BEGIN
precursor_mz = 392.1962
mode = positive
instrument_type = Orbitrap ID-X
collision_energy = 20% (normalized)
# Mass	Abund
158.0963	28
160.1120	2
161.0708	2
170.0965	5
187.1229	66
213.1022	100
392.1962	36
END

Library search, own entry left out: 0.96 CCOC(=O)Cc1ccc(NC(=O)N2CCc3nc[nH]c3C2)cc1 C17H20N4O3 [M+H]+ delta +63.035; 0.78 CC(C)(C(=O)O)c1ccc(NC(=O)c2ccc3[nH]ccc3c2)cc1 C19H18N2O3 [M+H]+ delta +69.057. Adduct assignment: [M+H]+. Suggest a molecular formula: C23H25N3O3. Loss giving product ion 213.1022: C10H13NO2. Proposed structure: c12c3cn(C)c1cccc2CN(C(=O)Nc1ccc(CC(=O)OCC)cc1)CC3. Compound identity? ETHYL 2-(4-{[(1-METHYL-1,3,4,6-TETRAHYDRO-5H-AZEPINO[5,4,3-CD]INDOL-5-YL)CARBONYL]AMINO}PHENYL)ACETATE.
